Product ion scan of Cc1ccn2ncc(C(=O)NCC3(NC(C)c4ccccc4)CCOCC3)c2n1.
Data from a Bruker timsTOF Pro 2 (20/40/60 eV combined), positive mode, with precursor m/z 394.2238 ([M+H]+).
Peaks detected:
BIG PEAKS [>30%]: 160.052 [C8H6N3O+] | MID-SIZE PEAKS [5-30%]: 290.162 [C14H20N5O2+]; 273.136 [C14H17N4O2+]; 105.070 [C8H9+]; 394.224 [C22H28N5O2+] | SMALL PEAKS [<5%]: 132.056 [C7H6N3+]
Ion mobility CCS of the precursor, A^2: 198.3
